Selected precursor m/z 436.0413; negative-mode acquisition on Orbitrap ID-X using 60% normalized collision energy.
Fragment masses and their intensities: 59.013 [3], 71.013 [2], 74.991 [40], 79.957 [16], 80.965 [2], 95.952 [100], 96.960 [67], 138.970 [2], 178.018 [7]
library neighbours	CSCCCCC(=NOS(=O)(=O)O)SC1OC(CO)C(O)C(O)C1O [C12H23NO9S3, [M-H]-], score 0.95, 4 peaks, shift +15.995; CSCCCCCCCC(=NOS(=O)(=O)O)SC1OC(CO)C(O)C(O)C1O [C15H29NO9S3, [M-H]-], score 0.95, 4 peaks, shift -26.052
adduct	[M-H]-
neutral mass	437.0484
formula	C12H23NO10S3
fragments	178.018 C5H8NO4S-; 96.960 HO4S-; 95.952 O4S-; 79.957 O3S-; 74.991 C2H3OS-; 59.013 C2H3O2-
np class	Amino acids and Peptides > Amino acid glycosides > Glucosinolates
smiles	C[S+]([O-])CCCCC(=NOS(=O)(=O)O)SC1OC(CO)C(O)C(O)C1O
name	Glucoraphanin
main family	Brassicaceae
